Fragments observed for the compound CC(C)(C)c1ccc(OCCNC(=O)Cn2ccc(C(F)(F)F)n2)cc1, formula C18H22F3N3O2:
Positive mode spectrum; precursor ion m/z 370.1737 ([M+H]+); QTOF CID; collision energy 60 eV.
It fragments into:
72.0449 30 C3H6NO+
79.0292 31 C4H3N2+
99.0356 63 C4H4FN2+
101.0200 138
102.0170 46
122.0217 21
129.0265 90
149.0326 999 C5H4F3N2+
156.0373 234 C6H4F2N3+
176.0435 79 C6H5F3N3+
200.0630 73 C8H8F2N3O+
